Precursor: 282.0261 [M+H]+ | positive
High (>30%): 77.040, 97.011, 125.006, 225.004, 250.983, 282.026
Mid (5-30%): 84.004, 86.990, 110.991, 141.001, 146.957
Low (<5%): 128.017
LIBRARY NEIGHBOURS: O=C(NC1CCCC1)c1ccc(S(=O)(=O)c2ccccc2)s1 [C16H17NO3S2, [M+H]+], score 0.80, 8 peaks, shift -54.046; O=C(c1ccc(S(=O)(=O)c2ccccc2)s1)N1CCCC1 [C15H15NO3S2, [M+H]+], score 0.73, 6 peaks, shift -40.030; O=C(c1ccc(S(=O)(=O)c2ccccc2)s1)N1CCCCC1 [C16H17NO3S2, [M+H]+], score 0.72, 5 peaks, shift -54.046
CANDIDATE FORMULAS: C12H11NO3S2 (+2.8 ppm), C11H7NO8 (+5.9 ppm), C8H11NO8S (-6.1 ppm); 42 CHNOPSFCl formulas within 10 ppm
FORMULA: C12H11NO3S2
FRAGMENTS: 250.983 C11H7O3S2+; 97.011 C5H5S+; 77.040 C6H5+
NEUTRAL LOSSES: CH5N (methylamine) to 250.983
RDBE: 8
SMILES: CNC(=O)c1ccc(S(=O)(=O)c2ccccc2)s1
NAME: 5-(benzenesulfonyl)-N-methylthiophene-2-carboxamide
INSTRUMENT: Bruker timsTOF Pro 2
COLLISION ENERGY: stepped 20/40/60 eV
CCS: 165.5
